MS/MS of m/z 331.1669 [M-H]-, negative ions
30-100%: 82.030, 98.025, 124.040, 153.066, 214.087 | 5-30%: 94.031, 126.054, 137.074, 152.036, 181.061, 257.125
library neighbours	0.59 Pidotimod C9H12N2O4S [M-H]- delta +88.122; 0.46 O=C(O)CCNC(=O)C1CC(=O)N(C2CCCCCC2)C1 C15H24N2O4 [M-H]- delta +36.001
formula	C18H24N2O4
groups	ester, amide, lactam, benzene ring
smiles	CCOC(=O)C(C)NC(=O)C1CC(=O)N(CCc2ccccc2)C1
instrument	Bruker timsTOF Pro 2
collision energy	40 eV
ccs	184.9
